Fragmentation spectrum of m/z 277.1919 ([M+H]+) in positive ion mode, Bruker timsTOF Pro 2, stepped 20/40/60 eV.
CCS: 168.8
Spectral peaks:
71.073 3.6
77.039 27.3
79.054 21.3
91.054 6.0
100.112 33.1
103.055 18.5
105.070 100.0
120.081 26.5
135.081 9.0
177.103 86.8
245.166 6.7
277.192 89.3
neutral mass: 276.1838
precursor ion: C16H25N2O2+
fragments: 177.103 C10H13N2O+, 135.081 C9H11O+, 120.081 C8H10N+, 105.070 C8H9+, 103.055 C8H7+, 100.112 C6H14N+, 79.054 C6H7+, 77.039 C6H5+
diagnostic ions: 91.054 = benzyl/tropylium; 77.039 = phenyl
formula: C16H24N2O2
rdbe: 6
groups: methoxy, urea, benzene ring
smiles: COCc1cccc(CNC(=O)N(C)C(C)C2CC2)c1
